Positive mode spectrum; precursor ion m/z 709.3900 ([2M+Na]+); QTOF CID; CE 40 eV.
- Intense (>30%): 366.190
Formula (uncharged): C18H25N5O2.
